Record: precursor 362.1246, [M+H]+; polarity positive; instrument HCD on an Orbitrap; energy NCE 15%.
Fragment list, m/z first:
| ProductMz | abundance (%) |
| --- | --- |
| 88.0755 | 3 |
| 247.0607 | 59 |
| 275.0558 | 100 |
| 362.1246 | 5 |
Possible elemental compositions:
C11H16F5N5O3 (0.0 ppm), C13H29Cl2N3S2 (-1.9 ppm), C18H19NO7 (+3.2 ppm); 41 CHNOPSFCl formulas within 5 ppm
Best-fit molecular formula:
C18H19NO7
What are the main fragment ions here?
275.0558 C14H11O6+; 247.0607 C13H11O5+
Neutral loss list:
C4H9NO (morpholine) to 275.0558
Total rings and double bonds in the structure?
10
Proposed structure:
COc1cc2c(C)c(CC(=O)N3CCOCC3)c(=O)oc2c(C=O)c1O
